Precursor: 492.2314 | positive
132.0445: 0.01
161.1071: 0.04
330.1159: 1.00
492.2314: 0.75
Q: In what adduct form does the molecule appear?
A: [M+H]+
Q: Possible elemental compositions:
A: C28H33N3O3S (-0.3 ppm), C19H33N5O10 (+2.8 ppm), C19H41NO9S2 (+3.8 ppm); 107 CHNOPSFCl formulas within 5 ppm
Q: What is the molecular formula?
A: C28H33N3O3S
Q: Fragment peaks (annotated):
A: 330.1159 C18H20NO3S+, 161.1071 C10H13N2+
Q: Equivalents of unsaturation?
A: 14
Q: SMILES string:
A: CC(C)(C)c1ccc(S(=O)(=O)NCc2ccc(C(=O)N3CCN(c4ccccc4)CC3)cc2)cc1
Q: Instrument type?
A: Orbitrap ID-X
Q: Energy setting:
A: 20% (normalized)
